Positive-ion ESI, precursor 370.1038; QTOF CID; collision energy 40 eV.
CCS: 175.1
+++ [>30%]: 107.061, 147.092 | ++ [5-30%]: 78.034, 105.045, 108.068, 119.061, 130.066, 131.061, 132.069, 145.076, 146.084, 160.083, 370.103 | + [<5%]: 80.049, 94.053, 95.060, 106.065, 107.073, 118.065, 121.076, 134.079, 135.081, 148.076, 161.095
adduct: [M+H]+
formula: C16H17F2N3O3S
fragments: 147.092 C9H11N2+; 119.061 C7H7N2+; 107.061 C6H7N2+
groups: sulfonamide; benzene ring; pyridine; pyrrolidine
smiles: O=S(=O)(NC1CCN(c2ccccn2)C1)c1ccccc1OC(F)F
name: 2-(difluoromethoxy)-N-[1-(pyridin-2-yl)pyrrolidin-3-yl]benzene-1-sulfonamide
